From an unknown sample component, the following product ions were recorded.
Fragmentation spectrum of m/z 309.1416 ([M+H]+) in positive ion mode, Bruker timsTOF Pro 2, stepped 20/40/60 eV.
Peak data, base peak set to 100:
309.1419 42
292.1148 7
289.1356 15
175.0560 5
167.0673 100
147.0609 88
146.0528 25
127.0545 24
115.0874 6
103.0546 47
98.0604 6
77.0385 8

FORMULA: C16H18F2N2O2
SMILES: NC(=O)C1CCN(C(=O)C2(c3ccccc3)CC(F)(F)C2)C1
